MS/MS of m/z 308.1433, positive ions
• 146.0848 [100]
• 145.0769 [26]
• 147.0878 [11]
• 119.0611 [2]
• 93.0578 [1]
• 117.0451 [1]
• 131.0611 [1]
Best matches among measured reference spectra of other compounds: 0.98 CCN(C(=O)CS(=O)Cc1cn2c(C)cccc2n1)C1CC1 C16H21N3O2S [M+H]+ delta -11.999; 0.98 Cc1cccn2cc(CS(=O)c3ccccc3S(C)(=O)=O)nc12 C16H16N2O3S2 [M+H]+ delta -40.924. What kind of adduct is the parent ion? [M+H]+. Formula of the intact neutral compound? C15H21N3O2S. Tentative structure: Cc1cccc2nc(CS(=O)CC(=O)NC(C)(C)C)cn12. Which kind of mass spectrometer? Bruker timsTOF Pro 2. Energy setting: 40 eV. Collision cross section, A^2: 173.1.
